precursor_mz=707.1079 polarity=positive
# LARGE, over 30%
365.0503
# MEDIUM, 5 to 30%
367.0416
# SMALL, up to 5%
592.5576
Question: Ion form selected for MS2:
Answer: [2M+Na]+
Question: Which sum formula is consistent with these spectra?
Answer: C16H11FN4O2S
Question: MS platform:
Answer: Bruker timsTOF Pro 2
Question: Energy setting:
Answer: 20 eV
Question: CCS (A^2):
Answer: 235.1
